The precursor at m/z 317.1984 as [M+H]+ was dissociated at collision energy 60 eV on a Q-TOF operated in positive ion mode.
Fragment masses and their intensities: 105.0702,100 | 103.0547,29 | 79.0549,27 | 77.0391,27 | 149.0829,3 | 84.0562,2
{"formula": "C17H24N4O2", "groups": "methoxy; tertiary amine; benzene ring; pyrrolidine", "smiles": "COCc1cccc(CN2CC(OC)CC2c2nc(C)n[nH]2)c1"}
